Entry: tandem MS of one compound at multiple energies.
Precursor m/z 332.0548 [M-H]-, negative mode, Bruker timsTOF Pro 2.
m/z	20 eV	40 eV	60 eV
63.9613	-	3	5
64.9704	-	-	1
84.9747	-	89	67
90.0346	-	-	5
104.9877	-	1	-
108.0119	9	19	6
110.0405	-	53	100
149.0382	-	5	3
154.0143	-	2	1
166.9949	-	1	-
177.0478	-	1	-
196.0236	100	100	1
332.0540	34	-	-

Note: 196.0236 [C9H7FNOS-] is the top peak at low CE, replaced by 110.0405 [C6H5FN-] once the energy is high.
Question: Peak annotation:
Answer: 196.0236 C9H7FNOS-, 110.0405 C6H5FN-, 108.0119 C2H6NO2S-, 84.9747 C3HOS-
Question: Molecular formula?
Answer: C12H16FN3O3S2
Question: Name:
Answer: 3-(dimethylsulfamoyl)-N-(4-fluorophenyl)-1,3-thiazolidine-4-carboxamide
Question: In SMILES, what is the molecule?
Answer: CN(C)S(=O)(=O)N1CSCC1C(=O)Nc1ccc(F)cc1
